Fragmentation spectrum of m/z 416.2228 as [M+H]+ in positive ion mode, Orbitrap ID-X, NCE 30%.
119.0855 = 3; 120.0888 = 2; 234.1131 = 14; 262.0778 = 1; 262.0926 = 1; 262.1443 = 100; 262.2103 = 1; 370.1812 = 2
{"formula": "C27H29NO3", "fragments": "262.1443 C15H20NO3+, 234.1131 C13H16NO3+", "class": "Organoheterocyclic compounds > Quinolines and derivatives > Phenylquinolines", "smiles": "CCOC(=O)C1=C(C)NC2=C(C(=O)CC(C)(C)C2)C1c1ccc(-c2ccccc2)cc1", "name": "ITD-1"}
